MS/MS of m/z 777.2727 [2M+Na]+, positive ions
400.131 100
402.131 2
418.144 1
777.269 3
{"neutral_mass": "377.1409", "formula": "C18H23N3O4S", "instrument": "Bruker timsTOF Pro 2", "collision_energy": "20 eV", "ccs": "277.4"}
